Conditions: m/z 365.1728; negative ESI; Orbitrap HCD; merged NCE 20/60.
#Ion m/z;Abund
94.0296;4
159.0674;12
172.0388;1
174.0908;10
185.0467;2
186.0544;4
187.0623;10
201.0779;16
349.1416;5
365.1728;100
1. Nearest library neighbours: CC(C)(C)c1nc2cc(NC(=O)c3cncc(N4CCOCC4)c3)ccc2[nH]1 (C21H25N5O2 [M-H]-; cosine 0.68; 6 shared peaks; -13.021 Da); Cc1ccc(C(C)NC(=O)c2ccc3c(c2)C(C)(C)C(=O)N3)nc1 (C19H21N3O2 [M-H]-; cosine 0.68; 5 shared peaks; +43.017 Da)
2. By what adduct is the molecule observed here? [M-H]-
3. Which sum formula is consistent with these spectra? C19H22N6O2
4. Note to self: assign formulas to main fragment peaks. 201.0779 C10H9N4O-, 187.0623 C9H7N4O-, 159.0674 C8H7N4-
5. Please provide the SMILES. CN(C)c1nc2ccc(NC(=O)c3cncc(N4CCOCC4)c3)cc2[nH]1
